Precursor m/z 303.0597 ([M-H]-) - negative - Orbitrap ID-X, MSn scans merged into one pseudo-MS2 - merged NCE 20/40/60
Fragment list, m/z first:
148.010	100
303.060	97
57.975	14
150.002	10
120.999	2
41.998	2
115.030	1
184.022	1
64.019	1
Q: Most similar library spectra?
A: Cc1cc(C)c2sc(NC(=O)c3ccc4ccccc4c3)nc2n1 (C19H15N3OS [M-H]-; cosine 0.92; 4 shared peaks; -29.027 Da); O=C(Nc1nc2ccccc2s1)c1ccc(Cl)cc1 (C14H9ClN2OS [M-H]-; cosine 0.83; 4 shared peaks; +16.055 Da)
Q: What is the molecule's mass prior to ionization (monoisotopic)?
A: 304.0670
Q: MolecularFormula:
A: C18H12N2OS
Q: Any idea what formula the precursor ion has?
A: C18H11N2OS-
Q: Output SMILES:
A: O=C(Nc1nc2ccccc2s1)c1ccc2ccccc2c1
